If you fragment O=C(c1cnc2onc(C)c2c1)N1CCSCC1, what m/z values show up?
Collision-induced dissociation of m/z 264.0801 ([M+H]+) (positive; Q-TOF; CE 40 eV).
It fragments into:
strong (>30%): 161.0352 [C8H5N2O2+] 133.0403 [C7H5N2O+] 163.0514 [C8H7N2O2+] 136.0400 105.0451 [C6H5N2+] 106.0285 82.0287 [C4H4NO+]
medium (5-30%): 157.0418 78.0335 [C5H4N+] 135.0547 [C7H7N2O+] 108.0448 120.0087 134.0244 94.0285 204.0776 [C10H10N3O2+] 80.0502 [C5H6N+] 80.0145 116.0510
